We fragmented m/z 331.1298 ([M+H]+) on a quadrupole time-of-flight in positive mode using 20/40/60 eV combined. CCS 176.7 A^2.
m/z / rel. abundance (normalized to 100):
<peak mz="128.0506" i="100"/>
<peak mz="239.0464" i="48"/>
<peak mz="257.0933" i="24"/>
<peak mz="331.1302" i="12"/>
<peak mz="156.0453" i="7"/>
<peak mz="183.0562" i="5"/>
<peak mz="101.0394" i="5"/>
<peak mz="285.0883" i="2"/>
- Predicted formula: C17H18N2O5
- Resolved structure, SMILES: CCOC(=O)C(NC(=O)c1nccc2ccccc12)C(=O)OCC
